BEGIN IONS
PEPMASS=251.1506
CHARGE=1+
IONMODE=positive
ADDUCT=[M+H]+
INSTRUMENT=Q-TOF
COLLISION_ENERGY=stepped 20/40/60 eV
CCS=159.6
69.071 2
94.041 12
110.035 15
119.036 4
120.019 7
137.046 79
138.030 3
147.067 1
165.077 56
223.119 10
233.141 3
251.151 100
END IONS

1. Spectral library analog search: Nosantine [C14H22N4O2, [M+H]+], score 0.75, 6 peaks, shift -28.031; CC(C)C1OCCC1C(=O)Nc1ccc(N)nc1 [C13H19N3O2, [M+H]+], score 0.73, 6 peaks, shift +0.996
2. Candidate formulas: C12H18N4O2 (+1.4 ppm), C9H19FN4O3 (-3.2 ppm), C10H23N2O3P (-5.2 ppm), C11H23ClN2O2 (-5.9 ppm), C11H22O6 (+6.7 ppm); 7 CHNOPSFCl formulas within 10 ppm
3. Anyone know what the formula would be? C12H18N4O2
4. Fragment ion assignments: 233.141 C12H17N4O+, 223.119 C10H15N4O2+, 165.077 C7H9N4O+, 137.046 C5H5N4O+, 120.019 C5H2N3O+, 119.036 C5H3N4+
5. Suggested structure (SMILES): CCn1ncc2c(=O)n(CCC(C)(C)O)cnc21
